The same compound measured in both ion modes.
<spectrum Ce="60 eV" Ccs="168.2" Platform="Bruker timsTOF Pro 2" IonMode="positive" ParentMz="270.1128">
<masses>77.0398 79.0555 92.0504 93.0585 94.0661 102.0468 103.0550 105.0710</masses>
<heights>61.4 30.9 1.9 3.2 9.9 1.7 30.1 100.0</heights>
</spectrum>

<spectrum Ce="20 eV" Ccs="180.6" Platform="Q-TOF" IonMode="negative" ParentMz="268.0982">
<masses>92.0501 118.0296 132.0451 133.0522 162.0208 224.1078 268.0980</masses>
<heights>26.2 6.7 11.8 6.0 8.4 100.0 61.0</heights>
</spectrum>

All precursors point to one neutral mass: 269.1055 from 270.1128 as [M+H]+; 269.1055 from 268.0982 as [M-H]-.
formula: C16H15NO3
fragments: from the [M+H]+ precursor, 105.0710 C8H9+, 103.0550 C8H7+, 94.0661 C6H8N+, 79.0555 C6H7+, 77.0398 C6H5+
smiles: Cc1ccc(CC(=O)Nc2ccc(C(=O)O)cc2)cc1
